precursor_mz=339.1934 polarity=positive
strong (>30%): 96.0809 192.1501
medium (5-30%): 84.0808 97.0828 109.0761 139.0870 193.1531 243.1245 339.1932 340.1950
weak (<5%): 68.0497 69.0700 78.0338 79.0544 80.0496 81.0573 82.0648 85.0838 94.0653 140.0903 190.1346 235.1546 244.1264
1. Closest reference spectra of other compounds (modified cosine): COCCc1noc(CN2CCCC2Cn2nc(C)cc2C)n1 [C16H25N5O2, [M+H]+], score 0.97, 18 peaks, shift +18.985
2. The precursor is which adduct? [M+H]+
3. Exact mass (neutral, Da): 338.1855
4. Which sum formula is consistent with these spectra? C18H22N6O
5. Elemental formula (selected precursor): C18H23N6O+
6. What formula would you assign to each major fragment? 243.1245 C13H15N4O+, 192.1501 C11H18N3+, 109.0761 C6H9N2+, 96.0809 C6H10N+, 94.0653 C6H8N+, 84.0808 C5H10N+
7. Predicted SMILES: Cc1cc(C)n(CC2CCCN2Cc2nc(-c3ccccn3)no2)n1
8. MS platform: Bruker timsTOF Pro 2
9. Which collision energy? stepped 20/40/60 eV
10. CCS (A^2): 174.7
